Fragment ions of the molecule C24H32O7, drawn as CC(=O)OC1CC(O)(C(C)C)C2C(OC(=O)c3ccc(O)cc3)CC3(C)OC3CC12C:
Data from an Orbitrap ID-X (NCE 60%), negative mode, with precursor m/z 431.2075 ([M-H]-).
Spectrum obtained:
   peak_mz         RA        Ion
--------------------------------
    93.034       1.00     C6H5O-
    59.013       0.90    C2H3O2-
    92.026       0.74     C6H4O-
   137.024       0.71    C7H5O3-
   136.016       0.46    C7H4O3-
   108.021       0.15    C6H4O2-
    95.014       0.14    C5H3O2-
   149.097       0.12   C10H13O-
   215.143       0.09   C15H19O-
   371.185       0.07  C22H27O5-
    83.050       0.07     C5H7O-
   233.154       0.04  C15H21O2-
    82.006       0.03
   123.009       0.02
